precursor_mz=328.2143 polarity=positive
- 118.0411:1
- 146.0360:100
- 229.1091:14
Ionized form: [M+H]+
Which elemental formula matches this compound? C18H25N5O
Q: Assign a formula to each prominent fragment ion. 229.1091 C12H13N4O+, 146.0360 C7H4N3O+
Calculate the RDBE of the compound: 9
Write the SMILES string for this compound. CC1CCC(C)N1C1CCCN(C(=O)c2cnn3cccnc23)C1
Which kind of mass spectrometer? Bruker timsTOF Pro 2
Which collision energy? 40 eV
Collision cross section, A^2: 176.0
